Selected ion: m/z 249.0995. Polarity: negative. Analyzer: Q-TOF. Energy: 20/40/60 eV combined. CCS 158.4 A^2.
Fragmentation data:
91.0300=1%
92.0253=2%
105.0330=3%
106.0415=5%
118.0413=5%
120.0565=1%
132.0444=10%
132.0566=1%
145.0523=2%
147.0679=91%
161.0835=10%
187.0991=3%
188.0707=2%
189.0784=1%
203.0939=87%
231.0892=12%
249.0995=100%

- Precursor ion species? [M-H]-
- Neutral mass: 250.1066
- formula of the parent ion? C11H13N4O3-
- Key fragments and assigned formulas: 231.0892 C11H11N4O2-; 203.0939 C10H11N4O-; 161.0835 C8H9N4-; 147.0679 C7H7N4-; 118.0413 C6H4N3-
- Deduce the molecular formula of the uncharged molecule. C11H14N4O3
- Functional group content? carboxylic acid; alcohol; pyrazole
- Structure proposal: Cc1cc2c(NCC(C)(O)C(=O)O)nccn2n1
